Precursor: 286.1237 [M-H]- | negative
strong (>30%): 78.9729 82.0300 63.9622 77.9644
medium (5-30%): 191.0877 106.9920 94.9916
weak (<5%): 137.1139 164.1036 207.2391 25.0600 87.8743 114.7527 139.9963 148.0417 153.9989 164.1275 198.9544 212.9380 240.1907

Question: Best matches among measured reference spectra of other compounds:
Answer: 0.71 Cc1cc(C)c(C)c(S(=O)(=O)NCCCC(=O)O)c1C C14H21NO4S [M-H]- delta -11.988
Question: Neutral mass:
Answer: 287.1304
Question: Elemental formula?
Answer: C12H21N3O3S
Question: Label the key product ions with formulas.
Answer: 82.0300 C4H4NO-; 78.9729 HNO2S-; 63.9622 O2S-
Question: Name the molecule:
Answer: 4-ethyl-N-[(4-methyl-1,3-oxazol-5-yl)methyl]piperidine-1-sulfonamide
Question: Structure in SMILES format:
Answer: c1(C)ncoc1CNS(=O)(=O)N1CCC(CC)CC1
Question: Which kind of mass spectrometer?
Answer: Bruker timsTOF Pro 2
Question: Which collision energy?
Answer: 60 eV
Question: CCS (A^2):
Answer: 167.5
